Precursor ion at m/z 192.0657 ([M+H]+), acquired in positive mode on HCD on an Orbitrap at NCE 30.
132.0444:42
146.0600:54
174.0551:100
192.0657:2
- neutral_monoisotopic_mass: 191.0582
- Based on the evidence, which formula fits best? C10H9NO3
- Product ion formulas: 174.0551 C10H8NO2+; 146.0600 C9H8NO+; 132.0444 C8H6NO+
- Structure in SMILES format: O=C(O)CCc1nc2ccccc2o1
